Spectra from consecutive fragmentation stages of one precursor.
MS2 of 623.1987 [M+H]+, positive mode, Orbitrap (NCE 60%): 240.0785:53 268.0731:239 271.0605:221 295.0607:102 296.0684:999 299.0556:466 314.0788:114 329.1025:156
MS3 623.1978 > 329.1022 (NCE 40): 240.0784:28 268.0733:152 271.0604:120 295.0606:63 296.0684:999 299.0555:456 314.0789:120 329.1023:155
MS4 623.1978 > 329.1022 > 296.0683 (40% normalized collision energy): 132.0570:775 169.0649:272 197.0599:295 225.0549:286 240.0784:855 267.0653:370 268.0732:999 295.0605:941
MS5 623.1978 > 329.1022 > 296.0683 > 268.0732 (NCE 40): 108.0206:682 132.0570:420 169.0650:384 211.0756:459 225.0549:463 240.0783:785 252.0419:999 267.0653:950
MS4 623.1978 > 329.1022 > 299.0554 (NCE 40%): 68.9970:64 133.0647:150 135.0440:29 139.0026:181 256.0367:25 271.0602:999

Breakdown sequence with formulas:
C29H35O15+ -(C11H18O9)-> C18H17O6+ -(CH5O)-> C17H12O5+ -(CO)-> C16H12O4+
C29H35O15+ -(C11H18O9)-> C18H17O6+ -(C2H6)-> C16H11O6+
Question: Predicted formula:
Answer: C29H34O15
Question: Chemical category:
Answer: Phenylpropanoids and polyketides > Isoflavonoids > Isoflavonoid O-glycosides
Question: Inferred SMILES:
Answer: COc1ccc(-c2coc3c(OC)c(OC)cc(OC4OC(CO)C(O)C(O)C4OC4OCC(O)C(O)C4O)c3c2=O)cc1
